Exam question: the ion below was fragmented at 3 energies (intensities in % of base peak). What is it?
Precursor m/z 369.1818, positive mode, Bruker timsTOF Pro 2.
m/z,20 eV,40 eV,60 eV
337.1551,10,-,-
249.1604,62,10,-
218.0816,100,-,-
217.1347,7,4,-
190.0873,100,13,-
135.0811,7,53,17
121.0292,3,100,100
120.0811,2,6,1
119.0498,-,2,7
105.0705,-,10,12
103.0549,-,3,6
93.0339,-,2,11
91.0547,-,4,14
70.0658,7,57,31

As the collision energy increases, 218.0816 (C12H12NO3+) gives way to 121.0292 (C7H5O2+) as the dominant ion.
{"adduct": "[M+H]+", "fragments": "337.1551 C20H21N2O3+; 249.1604 C14H21N2O2+; 218.0816 C12H12NO3+; 190.0873 C11H12NO2+; 135.0811 C9H11O+; 121.0292 C7H5O2+; 105.0705 C8H9+; 93.0339 C6H5O+", "formula": "C21H24N2O4", "smiles": "COCc1ccc(CNC(=O)C2CCCN2C(=O)c2ccccc2O)cc1"}
